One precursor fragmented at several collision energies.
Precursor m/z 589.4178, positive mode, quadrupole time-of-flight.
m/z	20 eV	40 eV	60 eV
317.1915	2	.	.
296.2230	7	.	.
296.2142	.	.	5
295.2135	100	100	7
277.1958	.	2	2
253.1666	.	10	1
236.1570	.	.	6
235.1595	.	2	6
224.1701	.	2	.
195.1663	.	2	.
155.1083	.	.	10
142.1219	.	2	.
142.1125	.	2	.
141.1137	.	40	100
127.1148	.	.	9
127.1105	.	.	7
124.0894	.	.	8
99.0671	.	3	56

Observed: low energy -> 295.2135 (C15H27N4O2+) base peak; high energy -> 141.1137 (C6H13N4+) base peak.
Adduct: [2M+H]+
Formula: C15H26N4O2
Smiles: CC(C)C1OCCCC1C(=O)NCc1nncn1C(C)C
